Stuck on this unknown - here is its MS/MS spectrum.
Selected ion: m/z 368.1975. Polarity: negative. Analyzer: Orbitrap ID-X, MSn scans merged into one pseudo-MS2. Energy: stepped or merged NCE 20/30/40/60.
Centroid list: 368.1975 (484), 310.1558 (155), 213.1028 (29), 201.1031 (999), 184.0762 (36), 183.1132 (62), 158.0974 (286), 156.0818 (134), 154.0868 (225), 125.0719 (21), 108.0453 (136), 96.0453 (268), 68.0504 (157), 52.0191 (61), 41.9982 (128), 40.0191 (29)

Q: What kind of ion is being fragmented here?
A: [M-H]-
Q: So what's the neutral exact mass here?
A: 369.2052
Q: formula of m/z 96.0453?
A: C5H6NO-
Q: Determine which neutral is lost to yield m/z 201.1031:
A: C9H13NO2
Q: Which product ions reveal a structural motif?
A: 41.9982 = cyanate
Q: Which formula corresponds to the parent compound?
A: C21H27N3O3
Q: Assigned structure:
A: c12[nH]cc(CC(=O)N3CCC4(CC3)NC(=O)C(CC)O4)c1cccc2CC
